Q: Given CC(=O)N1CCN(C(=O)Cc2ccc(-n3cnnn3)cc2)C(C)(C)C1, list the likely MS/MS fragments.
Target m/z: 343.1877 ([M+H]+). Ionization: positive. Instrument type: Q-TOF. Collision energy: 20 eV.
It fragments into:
    Peak m/z     Relative          Ion
    315.1819            9
    297.1718            3
    273.1714           37
    255.1597            8
    202.0981          100
    157.1341            7    C8H17N2O+
    140.1077           27     C8H14NO+
    139.1237           15     C8H15N2+
    131.0612            7
    114.0920            7     C6H12NO+
     98.0967            3      C6H12N+
     86.0603            5      C4H8NO+
Ion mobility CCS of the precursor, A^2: 196.3
